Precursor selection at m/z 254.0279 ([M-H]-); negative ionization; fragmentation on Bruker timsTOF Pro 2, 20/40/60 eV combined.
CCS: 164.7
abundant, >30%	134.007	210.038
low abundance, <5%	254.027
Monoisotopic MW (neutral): 255.0354
What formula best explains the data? C14H9NO2S
Assign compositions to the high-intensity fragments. 210.038 C13H8NS-, 134.007 C7H4NS-
Can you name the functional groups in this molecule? carboxylic acid; nitrile; benzene ring
Identify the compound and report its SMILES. N#Cc1ccccc1Sc1ccc(C(=O)O)cc1
